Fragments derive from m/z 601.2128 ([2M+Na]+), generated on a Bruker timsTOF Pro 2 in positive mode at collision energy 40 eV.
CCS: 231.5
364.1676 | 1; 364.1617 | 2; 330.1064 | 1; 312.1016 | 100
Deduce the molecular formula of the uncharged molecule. C16H16FNO3. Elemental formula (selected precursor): C32H32F2N2NaO6+.
